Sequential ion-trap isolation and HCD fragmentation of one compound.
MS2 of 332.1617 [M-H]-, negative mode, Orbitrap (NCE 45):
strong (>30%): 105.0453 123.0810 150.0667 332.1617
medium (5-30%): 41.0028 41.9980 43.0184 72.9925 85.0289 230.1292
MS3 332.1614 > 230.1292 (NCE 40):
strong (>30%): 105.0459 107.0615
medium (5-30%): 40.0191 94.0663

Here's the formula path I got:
C17H22N3O4- -(C4H6O3)-> C13H16N3O-
1. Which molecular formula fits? C17H23N3O4
2. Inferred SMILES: O=C(O)C1CCC(C2CCN(C(=O)c3cnc4n3CCC4)CC2)O1
